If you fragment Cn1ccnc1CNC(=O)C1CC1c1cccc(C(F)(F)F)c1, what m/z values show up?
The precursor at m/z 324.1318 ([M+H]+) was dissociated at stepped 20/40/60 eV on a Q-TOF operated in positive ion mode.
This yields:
Major, >30%: m/z 324.133 [C16H17F3N3O+]	95.062
Moderate, 5-30%: m/z 112.088 [C5H10N3+]	193.047 [C11H7F2O+]	144.058	195.043 [C11H6F3+]	165.052	213.053 [C11H8F3O+]	145.048
Minor, <5%: m/z 116.063	115.055	164.044	185.058 [C10H8F3+]	223.049	127.055	83.061 [C4H7N2+]
